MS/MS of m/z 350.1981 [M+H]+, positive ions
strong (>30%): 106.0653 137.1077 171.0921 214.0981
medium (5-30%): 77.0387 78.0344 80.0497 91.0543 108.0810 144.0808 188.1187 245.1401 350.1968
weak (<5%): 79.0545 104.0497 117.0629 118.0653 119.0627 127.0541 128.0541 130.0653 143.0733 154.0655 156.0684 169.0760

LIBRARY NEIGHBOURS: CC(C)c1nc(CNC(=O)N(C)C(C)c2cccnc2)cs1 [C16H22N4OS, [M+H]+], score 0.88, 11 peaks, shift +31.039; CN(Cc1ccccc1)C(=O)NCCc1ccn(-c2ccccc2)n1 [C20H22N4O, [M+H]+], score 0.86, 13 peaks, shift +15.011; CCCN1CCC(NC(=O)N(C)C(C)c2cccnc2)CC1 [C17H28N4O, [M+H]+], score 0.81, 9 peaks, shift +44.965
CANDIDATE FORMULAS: C20H23N5O (+1.6 ppm), C19H28ClN3O (-3.6 ppm), C16H29ClFN3O2 (-6.9 ppm); 30 CHNOPSFCl formulas within 10 ppm
FORMULA: C20H23N5O
FRAGMENTS: 214.0981 C12H12N3O+, 171.0921 C11H11N2+, 106.0653 C7H8N+
GROUPS: urea; benzene ring; pyridine; pyrazole
SMILES: c1ncccc1C(C)N(C)C(=O)NCCc1ccn(-c2ccccc2)n1
INSTRUMENT: Bruker timsTOF Pro 2
COLLISION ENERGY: 20/40/60 eV combined
CCS: 181.2
